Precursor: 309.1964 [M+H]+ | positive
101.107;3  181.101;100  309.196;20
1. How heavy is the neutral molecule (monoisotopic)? 308.1889
2. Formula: C20H24N2O
3. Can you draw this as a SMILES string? CN1CCN(C(=O)C(C)(c2ccccc2)c2ccccc2)CC1
4. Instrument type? Orbitrap ID-X
5. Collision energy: NCE 20
